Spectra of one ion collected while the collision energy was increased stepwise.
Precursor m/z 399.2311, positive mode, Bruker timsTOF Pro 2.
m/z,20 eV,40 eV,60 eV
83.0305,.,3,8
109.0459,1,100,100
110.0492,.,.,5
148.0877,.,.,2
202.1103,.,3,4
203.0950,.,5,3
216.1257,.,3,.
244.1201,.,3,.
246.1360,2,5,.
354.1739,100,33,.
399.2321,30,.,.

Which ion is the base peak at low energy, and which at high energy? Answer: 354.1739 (C19H21FN5O+) and 109.0459 (C7H6F+), respectively.
Which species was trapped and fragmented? [M+H]+
Label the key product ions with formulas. 354.1739 C19H21FN5O+, 109.0459 C7H6F+
Elemental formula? C21H27FN6O
Structure, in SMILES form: c1c(-c2c(C)nn(C)c2C)n[nH]c1C(=O)N(CCN(C)C)Cc1ccc(F)cc1
